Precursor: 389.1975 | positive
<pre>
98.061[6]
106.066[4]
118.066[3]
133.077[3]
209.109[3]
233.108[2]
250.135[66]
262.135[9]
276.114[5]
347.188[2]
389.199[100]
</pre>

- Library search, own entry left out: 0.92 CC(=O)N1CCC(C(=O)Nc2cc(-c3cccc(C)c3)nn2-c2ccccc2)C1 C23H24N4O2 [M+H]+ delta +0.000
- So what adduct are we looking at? [M+H]+
- Formula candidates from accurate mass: C23H24N4O2 (+0.8 ppm), C19H29FO7 (+1.3 ppm), C10H29ClN10O2S (+4.6 ppm), C20H28N4O2S (-7.9 ppm), C28H24N2 (-9.6 ppm); 88 CHNOPSFCl formulas within 10 ppm
- Which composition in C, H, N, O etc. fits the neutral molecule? C23H24N4O2
- Annotated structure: O=C(Nc1cc(-c2ccc(C)cc2)nn1-c1ccccc1)C1CCN(C(C)=O)C1
- Instrument: Bruker timsTOF Pro 2
- CE: stepped 20/40/60 eV
- CCS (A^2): 197.5
